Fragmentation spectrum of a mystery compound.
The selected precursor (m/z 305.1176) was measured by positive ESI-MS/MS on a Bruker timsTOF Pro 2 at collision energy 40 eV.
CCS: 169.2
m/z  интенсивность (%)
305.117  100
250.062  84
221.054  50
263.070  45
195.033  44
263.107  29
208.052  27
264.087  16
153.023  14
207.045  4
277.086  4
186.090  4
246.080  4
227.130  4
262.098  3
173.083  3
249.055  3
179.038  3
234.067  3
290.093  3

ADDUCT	[M+H]+
FORMULA	C15H17ClN4O
SMILES	CC(=O)Nc1ccc(Cl)c(-c2nnc3n2CCCCC3)c1
